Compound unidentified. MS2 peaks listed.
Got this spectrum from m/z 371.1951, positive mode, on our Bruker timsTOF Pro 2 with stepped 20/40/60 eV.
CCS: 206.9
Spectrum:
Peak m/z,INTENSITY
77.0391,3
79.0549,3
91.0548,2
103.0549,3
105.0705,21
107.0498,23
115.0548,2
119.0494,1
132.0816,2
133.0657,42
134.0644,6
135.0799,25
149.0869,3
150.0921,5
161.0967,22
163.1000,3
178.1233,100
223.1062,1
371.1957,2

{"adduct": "[M+H]+", "formula": "C19H25F3N2O2", "smiles": "N(C(=O)NC1CCC(C(F)(F)F)CC1)C1CC1c1ccc(OCC)cc1"}
